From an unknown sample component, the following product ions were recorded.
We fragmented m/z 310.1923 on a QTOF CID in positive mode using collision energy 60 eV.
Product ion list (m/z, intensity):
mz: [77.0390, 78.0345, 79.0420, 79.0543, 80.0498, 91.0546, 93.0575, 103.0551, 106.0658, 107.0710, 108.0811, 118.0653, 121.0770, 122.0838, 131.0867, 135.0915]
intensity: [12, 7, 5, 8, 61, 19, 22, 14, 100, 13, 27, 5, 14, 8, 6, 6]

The [M+H]+ assignment implies a neutral mass of 310.1923 - 1.0073 = 309.1850 Da.
Of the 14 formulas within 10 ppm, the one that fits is C19H23N3O (+2.9 ppm, RDBE 10).
Which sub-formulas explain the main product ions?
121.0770 C7H9N2+, loss of C12H15NO
108.0811 C7H10N+, loss of C12H14N2O
106.0658 C7H8N+, loss of C12H16N2O
103.0551 C8H7+, loss of C11H17N3O
93.0575 C6H7N+, loss of C13H17N2O
91.0546 C7H7+, loss of C12H17N3O
80.0498 C5H6N+, loss of C14H18N2O
Parts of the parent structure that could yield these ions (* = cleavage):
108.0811 *C(C)c1cccnc1
106.0658 *C(C)c1cccnc1
93.0575 *C(*)c1cccnc1
80.0498 *c1cccnc1
Record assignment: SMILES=n1cccc(C(C)N(C)C(=O)NCC2(c3ccccc3)CC2)c1; formula=C19H23N3O
